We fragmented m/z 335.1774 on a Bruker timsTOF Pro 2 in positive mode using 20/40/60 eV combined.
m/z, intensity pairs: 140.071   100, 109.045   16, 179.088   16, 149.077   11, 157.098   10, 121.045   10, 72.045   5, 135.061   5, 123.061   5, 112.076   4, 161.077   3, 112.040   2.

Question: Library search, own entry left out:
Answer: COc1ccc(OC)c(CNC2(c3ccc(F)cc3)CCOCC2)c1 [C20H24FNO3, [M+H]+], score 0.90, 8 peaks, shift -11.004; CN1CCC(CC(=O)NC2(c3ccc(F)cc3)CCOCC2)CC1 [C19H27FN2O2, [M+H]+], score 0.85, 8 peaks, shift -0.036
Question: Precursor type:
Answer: [M+H]+
Question: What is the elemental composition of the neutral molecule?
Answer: C18H23FN2O3
Question: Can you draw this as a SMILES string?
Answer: C1(C(=O)NC2(c3ccc(F)cc3)CCOCC2)CC1C(=O)N(C)C
